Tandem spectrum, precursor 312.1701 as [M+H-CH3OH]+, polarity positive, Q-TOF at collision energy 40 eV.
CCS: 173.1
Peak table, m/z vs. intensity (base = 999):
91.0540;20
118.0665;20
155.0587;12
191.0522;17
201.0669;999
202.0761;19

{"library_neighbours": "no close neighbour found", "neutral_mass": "343.1896", "candidate_formulas": "C9H23F2N9O3 (-0.4 ppm), C19H25N3O3 (-1.6 ppm), C12H22FN9O2 (+2.9 ppm), C19H28ClF2N (+3.5 ppm), C12H30N3O6P (+5.3 ppm); 38 CHNOPSFCl formulas within 10 ppm", "formula": "C19H25N3O3", "fragments": "201.0669 C11H9N2O2+", "smiles": "O=C(c1nn(-c2ccccc2)cc1OC)N1CCCC(C)(OC)CC1"}
